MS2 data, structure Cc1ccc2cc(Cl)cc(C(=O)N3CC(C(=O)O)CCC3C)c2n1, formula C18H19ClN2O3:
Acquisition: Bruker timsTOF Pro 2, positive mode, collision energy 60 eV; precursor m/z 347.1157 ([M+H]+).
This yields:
+++ [30-100%]: [141.0582 [C10H7N+] / 149.0163 / 176.0270 [C10H7ClN+] / 204.0220 [C11H7ClNO+]]
++ [5-30%]: [114.0472 / 140.0505 [C10H6N+]]
